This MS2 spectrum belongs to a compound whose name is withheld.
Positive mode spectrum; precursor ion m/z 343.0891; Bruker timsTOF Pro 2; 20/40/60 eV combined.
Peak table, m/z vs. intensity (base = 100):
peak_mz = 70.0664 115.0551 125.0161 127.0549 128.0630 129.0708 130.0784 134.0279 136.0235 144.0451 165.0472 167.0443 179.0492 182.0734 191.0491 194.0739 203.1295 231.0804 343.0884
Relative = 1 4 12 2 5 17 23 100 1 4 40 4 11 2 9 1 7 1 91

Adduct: [M+H]+
Formula: C15H19ClN2O3S
Smiles: O=C(CN1CCCS1(=O)=O)N1CCCC1c1ccc(Cl)cc1
Name: 2-{2-[2-(4-chlorophenyl)pyrrolidin-1-yl]-2-oxoethyl}-1lambda6,2-thiazolidine-1,1-dione
